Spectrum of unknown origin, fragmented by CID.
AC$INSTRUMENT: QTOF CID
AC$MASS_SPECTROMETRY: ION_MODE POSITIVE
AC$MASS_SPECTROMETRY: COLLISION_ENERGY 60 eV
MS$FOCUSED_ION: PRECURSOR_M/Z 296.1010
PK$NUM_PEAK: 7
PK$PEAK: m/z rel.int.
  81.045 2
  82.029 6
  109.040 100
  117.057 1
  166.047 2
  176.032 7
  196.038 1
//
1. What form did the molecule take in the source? [M+H]+
2. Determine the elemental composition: C14H12F3N3O
3. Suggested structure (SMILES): Cn1cc(C(=O)N2CCc3c2cccc3C(F)(F)F)cn1
